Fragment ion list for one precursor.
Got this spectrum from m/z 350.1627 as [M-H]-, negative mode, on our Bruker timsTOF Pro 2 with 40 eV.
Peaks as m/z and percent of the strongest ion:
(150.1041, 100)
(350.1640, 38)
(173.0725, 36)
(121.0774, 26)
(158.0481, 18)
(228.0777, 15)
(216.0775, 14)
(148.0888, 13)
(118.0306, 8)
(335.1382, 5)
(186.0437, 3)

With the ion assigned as [M-H]-, the free molecule has mass 350.1627 + 1.0073 = 351.1700.
Of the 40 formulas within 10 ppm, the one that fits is C19H21N5O2 (+1.3 ppm, RDBE 12).
So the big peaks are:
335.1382 C18H17N5O2-, loss of a methyl radical (CH3)
228.0777 C12H10N3O2-, loss of C7H10N2
216.0775 C11H10N3O2-, loss of C8H10N2
173.0725 C10H9N2O-, loss of C9H11N3O
150.1041 C8H12N3-, loss of C11H8N2O2
148.0888 C8H10N3-, loss of C11H10N2O2
121.0774 C7H9N2-, loss of C12H11N3O2
Product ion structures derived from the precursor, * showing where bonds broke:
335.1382 *Oc1cccc(-c2cc(C(=O)N3CCC(c4ncc[nH]4)CC3)[nH]n2)c1
216.0775 *N(*)C(=O)c1cc(-c2cccc(OC)c2)n[nH]1
173.0725 *c1cc(-c2cccc(OC)c2)n[nH]1
150.1041 *N1CCC(c2ncc[nH]2)CC1
Best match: C(=O)(c1cc(-c2cccc(OC)c2)n[nH]1)N1CCC(c2ncc[nH]2)CC1 [C19H21N5O2]
